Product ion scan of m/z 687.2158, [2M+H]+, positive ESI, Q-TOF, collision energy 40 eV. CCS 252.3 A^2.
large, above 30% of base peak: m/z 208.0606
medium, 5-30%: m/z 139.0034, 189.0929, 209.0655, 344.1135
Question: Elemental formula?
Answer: C18H17NO6
Question: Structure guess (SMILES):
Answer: c1cc2c(cc1C1CCCN1C(=O)c1cc(C(=O)O)co1)OCCO2
